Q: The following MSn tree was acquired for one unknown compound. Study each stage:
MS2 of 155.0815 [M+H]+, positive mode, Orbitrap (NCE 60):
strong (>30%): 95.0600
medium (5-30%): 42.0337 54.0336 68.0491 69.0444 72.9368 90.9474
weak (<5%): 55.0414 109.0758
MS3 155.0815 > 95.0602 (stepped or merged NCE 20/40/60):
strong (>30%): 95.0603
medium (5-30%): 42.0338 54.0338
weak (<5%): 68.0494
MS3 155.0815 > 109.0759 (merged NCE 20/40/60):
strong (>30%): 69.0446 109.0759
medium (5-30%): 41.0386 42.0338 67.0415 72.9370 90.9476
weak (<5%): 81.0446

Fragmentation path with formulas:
C7H11N2O2+ -(C2H4O2)-> C5H7N2+
C7H11N2O2+ -(CH2O2)-> C6H9N2+
FORMULA	C7H10N2O2
SMILES	Cn1cc(CCC(=O)O)cn1
